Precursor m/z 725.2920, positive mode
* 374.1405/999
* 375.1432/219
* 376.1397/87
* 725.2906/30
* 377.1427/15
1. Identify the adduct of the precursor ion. [2M+Na]+
2. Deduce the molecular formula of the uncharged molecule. C18H25NO4S
3. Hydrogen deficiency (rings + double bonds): 7
4. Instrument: Bruker timsTOF Pro 2
5. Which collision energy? 20 eV
6. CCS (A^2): 266.6
